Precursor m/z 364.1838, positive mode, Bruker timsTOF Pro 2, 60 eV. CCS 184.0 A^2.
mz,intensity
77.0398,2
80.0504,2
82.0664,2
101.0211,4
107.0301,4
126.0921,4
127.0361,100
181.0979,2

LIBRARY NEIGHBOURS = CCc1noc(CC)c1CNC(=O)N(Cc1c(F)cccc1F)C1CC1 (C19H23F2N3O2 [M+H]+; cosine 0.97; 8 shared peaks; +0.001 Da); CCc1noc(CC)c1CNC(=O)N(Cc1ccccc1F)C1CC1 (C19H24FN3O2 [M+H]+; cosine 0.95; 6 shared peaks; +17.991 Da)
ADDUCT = [M+H]+
NEUTRAL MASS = 363.1758
CANDIDATE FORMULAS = C19H23F2N3O2 (+1.9 ppm), C14H29F3NO4P (-5.8 ppm), C21H30ClNS (-6.1 ppm), C18H31ClFNOS (-9.3 ppm), C11H24F3N5O5 (+9.8 ppm); 57 CHNOPSFCl formulas within 10 ppm
FORMULA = C19H23F2N3O2
PRECURSOR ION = C19H24F2N3O2+
FRAGMENTS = 127.0361 C7H5F2+; 126.0921 C7H12NO+
SMILES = CCc1noc(CC)c1CNC(=O)N(Cc1ccc(F)cc1F)C1CC1
